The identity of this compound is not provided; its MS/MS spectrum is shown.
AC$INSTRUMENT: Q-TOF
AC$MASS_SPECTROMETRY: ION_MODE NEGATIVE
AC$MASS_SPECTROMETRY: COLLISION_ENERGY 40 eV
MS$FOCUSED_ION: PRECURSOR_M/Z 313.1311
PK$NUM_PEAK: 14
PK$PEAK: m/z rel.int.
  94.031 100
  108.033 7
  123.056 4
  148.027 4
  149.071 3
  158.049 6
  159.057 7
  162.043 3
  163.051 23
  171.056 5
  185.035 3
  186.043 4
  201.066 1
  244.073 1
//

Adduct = [M-H]-
Precursor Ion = C16H17N4O3-
Fragments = 171.056 C10H7N2O-, 163.051 C8H7N2O2-, 159.057 C9H7N2O-, 158.049 C9H6N2O-, 148.027 C7H4N2O2-, 123.056 C6H7N2O-, 108.033 C5H4N2O-, 94.031 C5H4NO-
Formula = C16H18N4O3
Smiles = COc1cncc(N2CCN(C(=O)c3cccc(=O)[nH]3)CC2)c1
